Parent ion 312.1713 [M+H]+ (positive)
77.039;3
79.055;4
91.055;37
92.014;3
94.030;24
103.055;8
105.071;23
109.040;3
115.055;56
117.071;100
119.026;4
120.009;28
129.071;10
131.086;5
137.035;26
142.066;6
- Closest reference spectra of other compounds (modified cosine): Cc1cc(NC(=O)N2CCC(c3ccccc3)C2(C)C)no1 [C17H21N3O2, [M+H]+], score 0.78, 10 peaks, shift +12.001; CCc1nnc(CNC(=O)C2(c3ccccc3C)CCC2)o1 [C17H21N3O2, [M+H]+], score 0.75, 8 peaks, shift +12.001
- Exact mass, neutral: 311.1634
- Formula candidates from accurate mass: C10H23ClFN7O (+1.2 ppm), C18H21N3O2 (+2.1 ppm), C15H25ClF3N (+4.1 ppm), C14H27ClFNO3 (-7.5 ppm), C11H26N3O5P (+9.7 ppm); 26 CHNOPSFCl formulas within 10 ppm
- Elemental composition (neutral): C18H21N3O2
- Which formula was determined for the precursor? C18H22N3O2+
- Neutral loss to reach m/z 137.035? C12H17N
- Resolved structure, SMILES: CCCC1c2ccccc2CCN1C(=O)c1cc(C(N)=O)c[nH]1
- Identity: 5-(1-propyl-1,2,3,4-tetrahydroisoquinoline-2-carbonyl)-1H-pyrrole-3-carboxamide
- Instrument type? Bruker timsTOF Pro 2
- Collision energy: 60 eV
- CCS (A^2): 180.7
